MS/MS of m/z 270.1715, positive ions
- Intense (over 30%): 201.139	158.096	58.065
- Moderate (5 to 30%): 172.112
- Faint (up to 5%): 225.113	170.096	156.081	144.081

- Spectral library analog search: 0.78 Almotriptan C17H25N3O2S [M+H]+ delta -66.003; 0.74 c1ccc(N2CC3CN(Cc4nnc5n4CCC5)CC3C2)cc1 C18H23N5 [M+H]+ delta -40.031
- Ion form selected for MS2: [M+H]+
- Formulas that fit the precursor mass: C15H19N5 (+0.7 ppm), C11H24FNO5 (+1.4 ppm), C7H23N7O2S (+3.1 ppm), C12H20FN5O (-3.6 ppm)
- Formula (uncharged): C15H19N5
- SMILES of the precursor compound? CN(C)CCc1c[nH]c2ccc(Cn3cncn3)cc12
- Which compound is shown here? rizatriptan
- Instrument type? Orbitrap ID-X
- Collision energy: 30% (normalized)
